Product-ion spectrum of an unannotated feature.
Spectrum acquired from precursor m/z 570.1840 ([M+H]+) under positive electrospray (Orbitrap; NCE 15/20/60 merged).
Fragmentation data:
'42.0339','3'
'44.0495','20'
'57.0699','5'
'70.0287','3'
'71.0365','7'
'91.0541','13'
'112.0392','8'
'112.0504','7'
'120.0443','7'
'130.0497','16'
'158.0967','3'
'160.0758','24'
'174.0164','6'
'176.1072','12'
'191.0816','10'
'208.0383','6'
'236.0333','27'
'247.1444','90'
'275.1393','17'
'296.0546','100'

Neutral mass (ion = [M+H]+): 570.1840 - 1.0073 = 569.1767 Da.
Taking C26H27F4N3O7 from the 292 candidates at 5 ppm (-3.1 ppm error, RDBE 13).
Given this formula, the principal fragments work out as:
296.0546 C11H10F4NO4+, loss of C15H18N2O3
275.1393 C15H19N2O3+, loss of C11H9F4NO4
247.1444 C14H19N2O2+, loss of C12H9F4NO5
236.0333 C9H6F4NO2+, loss of C17H22N2O5
191.0816 C10H11N2O2+, loss of C16H17F4NO5
176.1072 C11H14NO+, loss of C15H14F4N2O6
160.0758 C10H10NO+, loss of C16H18F4N2O6
130.0497 C5H8NO3+, loss of C21H20F4N2O4
44.0495 C2H6N+, loss of C24H22F4N2O7
Answer: Emricasan; C26H27F4N3O7; CC(NC(=O)C(=O)Nc1ccccc1C(C)(C)C)C(=O)NC(CC(=O)O)C(=O)COc1c(F)c(F)cc(F)c1F
Isomers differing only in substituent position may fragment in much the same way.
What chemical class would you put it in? Peptidomimetics / Hybrid peptides
